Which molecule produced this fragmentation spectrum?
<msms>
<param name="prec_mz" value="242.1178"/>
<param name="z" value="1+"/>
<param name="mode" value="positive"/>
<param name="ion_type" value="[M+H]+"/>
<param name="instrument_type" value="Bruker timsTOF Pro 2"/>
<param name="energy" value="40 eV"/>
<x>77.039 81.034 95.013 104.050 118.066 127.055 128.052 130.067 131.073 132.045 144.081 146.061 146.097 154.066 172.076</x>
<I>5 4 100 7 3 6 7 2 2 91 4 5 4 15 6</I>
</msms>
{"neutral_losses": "C4H8O2 (C4H8O2) to 154.066", "formula": "C15H15NO2", "smiles": "O=C(c1ccco1)N1CCCCc2ccccc21", "name": "1-(furan-2-carbonyl)-2,3,4,5-tetrahydro-1H-1-benzazepine"}
